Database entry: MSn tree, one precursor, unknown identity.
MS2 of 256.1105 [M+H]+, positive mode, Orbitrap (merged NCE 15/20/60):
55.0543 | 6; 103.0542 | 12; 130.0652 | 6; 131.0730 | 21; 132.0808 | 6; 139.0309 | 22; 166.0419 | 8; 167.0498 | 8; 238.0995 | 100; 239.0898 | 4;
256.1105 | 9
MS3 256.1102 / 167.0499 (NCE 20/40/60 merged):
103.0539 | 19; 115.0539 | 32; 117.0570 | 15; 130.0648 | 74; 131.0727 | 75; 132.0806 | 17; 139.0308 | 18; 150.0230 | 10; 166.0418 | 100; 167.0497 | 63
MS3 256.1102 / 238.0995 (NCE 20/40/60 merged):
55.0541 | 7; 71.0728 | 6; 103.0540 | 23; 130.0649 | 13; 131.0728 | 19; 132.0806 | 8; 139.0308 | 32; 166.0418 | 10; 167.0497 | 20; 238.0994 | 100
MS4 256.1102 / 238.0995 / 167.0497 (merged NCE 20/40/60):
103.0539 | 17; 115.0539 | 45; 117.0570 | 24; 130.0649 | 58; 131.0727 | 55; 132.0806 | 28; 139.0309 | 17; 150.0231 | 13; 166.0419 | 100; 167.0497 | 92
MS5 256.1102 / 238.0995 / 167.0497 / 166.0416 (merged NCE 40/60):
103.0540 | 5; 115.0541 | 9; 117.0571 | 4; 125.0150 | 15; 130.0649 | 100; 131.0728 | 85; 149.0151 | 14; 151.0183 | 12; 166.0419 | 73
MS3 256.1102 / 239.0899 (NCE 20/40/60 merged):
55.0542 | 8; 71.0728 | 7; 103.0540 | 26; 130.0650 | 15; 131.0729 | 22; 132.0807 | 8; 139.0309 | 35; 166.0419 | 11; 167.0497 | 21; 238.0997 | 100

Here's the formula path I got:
C13H19ClNO2+, minus H2O gives C13H17ClNO+
{"formula": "C13H18ClNO2", "name": "Radafaxine", "smiles": "CC1NC(C)(C)COC1(O)c1cccc(Cl)c1"}
